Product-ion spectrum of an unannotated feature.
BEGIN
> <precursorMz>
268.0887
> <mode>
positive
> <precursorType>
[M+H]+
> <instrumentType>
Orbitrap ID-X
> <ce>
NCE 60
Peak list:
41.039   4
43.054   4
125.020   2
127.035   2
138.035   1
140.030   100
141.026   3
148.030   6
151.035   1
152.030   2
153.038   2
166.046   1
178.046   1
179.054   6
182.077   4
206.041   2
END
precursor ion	C12H12F2N3O2+
fragments	43.054 C3H7+, 41.039 C3H5+
formula	C12H11F2N3O2
rdbe	8
smiles	CC(C)c1c(C(=O)O)nnn1-c1ccc(F)cc1F
